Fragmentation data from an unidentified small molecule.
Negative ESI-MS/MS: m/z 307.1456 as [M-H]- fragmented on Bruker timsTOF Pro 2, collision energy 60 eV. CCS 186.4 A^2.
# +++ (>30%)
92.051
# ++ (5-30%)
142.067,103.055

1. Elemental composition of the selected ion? C19H19N2O2-
2. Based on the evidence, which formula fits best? C19H20N2O2
3. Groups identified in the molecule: amide, benzene ring
4. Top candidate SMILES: O=C(CNC(=O)c1ccc(C2CCC2)cc1)Nc1ccccc1
